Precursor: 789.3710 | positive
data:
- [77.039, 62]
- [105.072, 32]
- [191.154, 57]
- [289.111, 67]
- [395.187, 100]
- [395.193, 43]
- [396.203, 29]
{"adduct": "[2M+H]+", "formula": "C22H23FN4O2", "diagnostic_ions": "77.039 = phenyl", "smiles": "Cc1ccccc1CN1CCN(C(=O)c2nn(-c3ccc(F)cc3)cc2O)CC1", "name": "1-(4-fluorophenyl)-3-{4-[(2-methylphenyl)methyl]piperazine-1-carbonyl}-1H-pyrazol-4-ol", "instrument": "Bruker timsTOF Pro 2", "collision_energy": "60 eV", "ccs": "281.6"}
